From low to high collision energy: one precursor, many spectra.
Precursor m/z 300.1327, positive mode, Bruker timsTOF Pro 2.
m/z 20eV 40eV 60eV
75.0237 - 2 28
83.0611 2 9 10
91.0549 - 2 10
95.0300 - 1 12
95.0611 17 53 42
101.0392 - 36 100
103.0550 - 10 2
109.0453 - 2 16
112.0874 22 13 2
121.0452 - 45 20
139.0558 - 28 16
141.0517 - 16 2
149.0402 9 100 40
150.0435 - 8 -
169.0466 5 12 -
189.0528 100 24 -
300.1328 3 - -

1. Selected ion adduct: [M+H]+
2. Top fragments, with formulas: 189.0528 C9H8F3O+, 169.0466 C9H7F2O+, 149.0402 C9H6FO+, 139.0558 C8H8FO+, 121.0452 C8H6F+, 112.0874 C5H10N3+, 109.0453 C7H6F+, 83.0611 C4H7N2+
3. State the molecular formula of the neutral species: C14H16F3N3O
4. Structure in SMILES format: CC(NCc1ccnn1C)c1ccc(F)cc1OC(F)F
5. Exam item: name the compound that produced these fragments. {1-[2-(difluoromethoxy)-4-fluorophenyl]ethyl}[(1-methyl-1H-pyrazol-5-yl)methyl]amine
